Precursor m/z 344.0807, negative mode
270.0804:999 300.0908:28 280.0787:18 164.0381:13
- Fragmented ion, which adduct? [M-H]-
- Give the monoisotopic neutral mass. 345.0882
- Possible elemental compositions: C9H17ClF5N3O3 (+0.3 ppm), C14H19NO7S (-0.7 ppm), C12H25Cl2N3S2 (+3.7 ppm); 40 CHNOPSFCl formulas within 5 ppm
- what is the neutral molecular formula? C14H19NO7S
- Precursor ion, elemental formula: C14H18NO7S-
- Peak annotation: 270.0804 C12H16NO4S-
- Best-matching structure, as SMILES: COc1cc(S(=O)(=O)NC2CCCOC2)cc(C(=O)O)c1OC
- Instrument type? Orbitrap ID-X
- CE: NCE 20
